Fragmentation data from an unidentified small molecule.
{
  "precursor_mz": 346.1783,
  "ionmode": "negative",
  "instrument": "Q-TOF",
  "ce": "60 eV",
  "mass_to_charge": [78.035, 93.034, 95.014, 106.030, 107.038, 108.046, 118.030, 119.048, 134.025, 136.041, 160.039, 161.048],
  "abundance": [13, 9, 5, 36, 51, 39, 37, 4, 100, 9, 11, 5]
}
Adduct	[M-H]-
Formula	C18H25N3O4
Smiles	CC(C(=O)Nc1ccc2c(c1)OCO2)N1CCCCCNC(=O)CC1
Name	N-(1,3-dioxaindan-5-yl)-2-(4-oxo-1,5-diazecan-1-yl)propanamide
